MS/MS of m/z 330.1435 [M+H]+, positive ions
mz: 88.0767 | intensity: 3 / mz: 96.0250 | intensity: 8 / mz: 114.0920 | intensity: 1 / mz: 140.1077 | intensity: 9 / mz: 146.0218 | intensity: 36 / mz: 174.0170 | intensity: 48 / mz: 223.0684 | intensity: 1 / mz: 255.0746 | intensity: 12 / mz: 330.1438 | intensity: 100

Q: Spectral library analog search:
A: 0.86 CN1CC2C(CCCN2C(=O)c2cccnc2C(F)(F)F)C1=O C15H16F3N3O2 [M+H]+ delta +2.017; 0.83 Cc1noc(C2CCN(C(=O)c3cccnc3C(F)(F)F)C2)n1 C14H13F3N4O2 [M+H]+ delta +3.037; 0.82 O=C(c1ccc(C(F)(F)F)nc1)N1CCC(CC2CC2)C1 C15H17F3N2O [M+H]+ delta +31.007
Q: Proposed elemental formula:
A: C15H18F3N3O2
Q: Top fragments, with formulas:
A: 255.0746 C12H10F3N2O+, 174.0170 C7H3F3NO+, 146.0218 C6H3F3N+, 140.1077 C8H14NO+
Q: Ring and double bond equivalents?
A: 7
Q: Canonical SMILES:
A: CN1CCOC2CCN(C(=O)c3cccnc3C(F)(F)F)CC21
Q: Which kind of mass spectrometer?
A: Bruker timsTOF Pro 2
Q: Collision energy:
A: stepped 20/40/60 eV
Q: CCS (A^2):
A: 171.6
